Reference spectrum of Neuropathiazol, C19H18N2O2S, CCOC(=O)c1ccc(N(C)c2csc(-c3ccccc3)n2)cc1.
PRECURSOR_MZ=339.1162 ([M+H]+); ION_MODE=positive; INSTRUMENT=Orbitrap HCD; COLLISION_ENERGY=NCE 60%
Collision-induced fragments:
5–30 %: 118.065 [C8H8N+]	252.072 [C15H12N2S+]	265.080 [C16H13N2S+] | > 30 %: 91.054 [C7H7+]	104.049 [C7H6N+]	121.011	130.065 [C9H8N+]	131.073 [C9H9N+]	148.022	148.039 [C8H6NO2+]	149.029	162.037 [C9H8NS+]	163.045	174.038 [C10H8NS+]	176.071 [C10H10NO2+]	193.020
